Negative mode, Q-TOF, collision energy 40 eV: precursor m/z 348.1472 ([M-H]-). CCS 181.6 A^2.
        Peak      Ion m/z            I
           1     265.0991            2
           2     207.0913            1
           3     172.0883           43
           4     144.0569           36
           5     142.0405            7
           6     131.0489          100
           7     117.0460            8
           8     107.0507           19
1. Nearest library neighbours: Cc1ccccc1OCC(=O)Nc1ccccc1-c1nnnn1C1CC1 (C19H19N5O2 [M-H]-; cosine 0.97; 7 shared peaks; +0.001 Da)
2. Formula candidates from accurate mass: C12H25F2NO8 (-1.0 ppm), C19H19N5O2 (+1.7 ppm), C11H23F4N5OS (-4.2 ppm), C18H23NO6 (+5.6 ppm), C14H17F2N9 (-8.7 ppm); 55 CHNOPSFCl formulas within 10 ppm
3. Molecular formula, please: C19H19N5O2
4. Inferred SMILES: Cc1ccc(OCC(=O)Nc2ccccc2-c2nnnn2C2CC2)cc1
5. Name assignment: N-[2-(1-cyclopropyl-1H-1,2,3,4-tetrazol-5-yl)phenyl]-2-(4-methylphenoxy)acetamide
